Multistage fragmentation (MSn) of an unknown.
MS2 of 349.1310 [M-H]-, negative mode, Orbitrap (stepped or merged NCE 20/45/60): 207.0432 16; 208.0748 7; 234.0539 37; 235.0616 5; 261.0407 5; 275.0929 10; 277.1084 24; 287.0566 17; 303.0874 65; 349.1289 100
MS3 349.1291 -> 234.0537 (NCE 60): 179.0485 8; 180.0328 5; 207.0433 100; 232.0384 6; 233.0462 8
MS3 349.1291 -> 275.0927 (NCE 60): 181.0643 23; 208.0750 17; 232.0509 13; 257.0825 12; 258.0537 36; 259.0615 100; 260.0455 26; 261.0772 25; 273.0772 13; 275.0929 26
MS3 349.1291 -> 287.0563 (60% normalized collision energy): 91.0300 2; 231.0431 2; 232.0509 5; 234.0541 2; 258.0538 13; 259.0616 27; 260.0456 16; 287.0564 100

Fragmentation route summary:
C19H17N4O3- -(C6H11O2)-> C13H6N4O-
C19H17N4O3- -(C3H6O2)-> C16H11N4O-
C19H17N4O3- -(C3H10O)-> C16H7N4O2-
{"formula": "C19H18N4O3", "smiles": "C=C(C)C(=O)Nc1cccc(-c2ncnc3[nH]cc(C(=O)OCC)c23)c1", "name": "JAK3-IN-6"}
